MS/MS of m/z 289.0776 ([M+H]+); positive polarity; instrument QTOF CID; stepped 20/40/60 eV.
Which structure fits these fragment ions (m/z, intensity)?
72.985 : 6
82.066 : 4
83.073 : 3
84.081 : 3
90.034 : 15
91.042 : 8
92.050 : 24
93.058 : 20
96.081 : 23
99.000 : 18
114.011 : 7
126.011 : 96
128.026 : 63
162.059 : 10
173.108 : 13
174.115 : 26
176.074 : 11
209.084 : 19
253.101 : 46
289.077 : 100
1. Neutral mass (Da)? 288.0699
2. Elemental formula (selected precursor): C12H18ClN2O2S+
3. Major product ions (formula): 253.101 C12H17N2O2S+; 128.026 C6H7ClN+; 126.011 C6H5ClN+
4. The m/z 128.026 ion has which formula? C6H7ClN+
5. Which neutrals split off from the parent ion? ClH (hydrogen chloride) to 253.101
6. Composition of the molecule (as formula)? C12H17ClN2O2S
7. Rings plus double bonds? 5
8. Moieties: tertiary amine, pyridine, piperidine, aryl chloride
9. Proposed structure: CS(=O)(=O)C1CCCN(Cc2cnccc2Cl)C1
